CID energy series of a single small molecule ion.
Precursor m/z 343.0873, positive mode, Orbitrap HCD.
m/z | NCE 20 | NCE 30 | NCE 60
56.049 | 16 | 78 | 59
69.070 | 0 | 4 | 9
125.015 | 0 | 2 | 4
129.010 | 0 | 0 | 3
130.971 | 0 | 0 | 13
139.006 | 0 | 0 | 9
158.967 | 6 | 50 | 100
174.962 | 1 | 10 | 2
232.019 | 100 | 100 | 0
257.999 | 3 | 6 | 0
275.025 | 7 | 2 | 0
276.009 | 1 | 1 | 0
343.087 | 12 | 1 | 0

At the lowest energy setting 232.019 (C9H11ClNO2S+) is the base peak; at the highest, 158.967 (C6H4ClOS+) is.
{"adduct": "[M+H]+", "fragments": "232.019 C9H11ClNO2S+; 158.967 C6H4ClOS+; 130.971 C5H4ClS+; 56.049 C3H6N+", "formula": "C15H19ClN2O3S", "smiles": "c1cc(Cl)ccc1S(=O)(=O)C1CN(C(=O)NC2CCCC2)C1"}
